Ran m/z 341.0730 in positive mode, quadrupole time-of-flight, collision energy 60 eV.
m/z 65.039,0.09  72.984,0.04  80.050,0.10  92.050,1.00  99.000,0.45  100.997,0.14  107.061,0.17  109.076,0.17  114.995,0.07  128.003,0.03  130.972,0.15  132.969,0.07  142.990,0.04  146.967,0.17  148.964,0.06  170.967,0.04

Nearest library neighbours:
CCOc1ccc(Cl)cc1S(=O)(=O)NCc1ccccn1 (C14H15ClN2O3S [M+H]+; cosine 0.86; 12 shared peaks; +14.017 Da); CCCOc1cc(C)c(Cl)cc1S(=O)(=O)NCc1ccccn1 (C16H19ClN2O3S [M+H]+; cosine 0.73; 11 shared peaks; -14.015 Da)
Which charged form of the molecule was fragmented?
[M+H]+
Predicted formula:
C15H17ClN2O3S
Write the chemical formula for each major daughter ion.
146.967 C5H4ClOS+; 109.076 C6H9N2+; 107.061 C6H7N2+; 99.000 C5H4Cl+; 92.050 C6H6N+
Report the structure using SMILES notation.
CCCOc1ccc(Cl)cc1S(=O)(=O)NCc1ccccn1
Proposed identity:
5-chloro-2-propoxy-N-[(pyridin-2-yl)methyl]benzene-1-sulfonamide
